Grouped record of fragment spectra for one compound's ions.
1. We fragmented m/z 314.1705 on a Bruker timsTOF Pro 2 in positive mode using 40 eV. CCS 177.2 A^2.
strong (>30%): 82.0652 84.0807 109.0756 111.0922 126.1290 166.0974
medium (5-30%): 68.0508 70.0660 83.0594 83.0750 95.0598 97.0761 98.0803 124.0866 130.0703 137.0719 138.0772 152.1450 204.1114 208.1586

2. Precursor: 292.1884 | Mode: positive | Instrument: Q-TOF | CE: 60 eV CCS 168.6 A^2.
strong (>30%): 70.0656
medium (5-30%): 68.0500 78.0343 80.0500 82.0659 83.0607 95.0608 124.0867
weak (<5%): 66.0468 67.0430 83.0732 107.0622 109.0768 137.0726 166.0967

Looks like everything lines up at 291.1813 from 314.1705 as [M+Na]+, 291.1811 from 292.1884 as [M+H]+ neutral.
- Formula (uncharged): C13H21N7O
- Which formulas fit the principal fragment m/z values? from the [M+H]+ precursor, 124.0867 C6H10N3+, 95.0608 C5H7N2+, 82.0659 C5H8N+, 70.0656 C4H8N+, 68.0500 C4H6N+
- Give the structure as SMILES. CCCCn1nnnc1CN1CCCC1c1noc(C)n1
- Name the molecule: 1-butyl-5-{[2-(5-methyl-1,2,4-oxadiazol-3-yl)pyrrolidin-1-yl]methyl}-1H-1,2,3,4-tetrazole
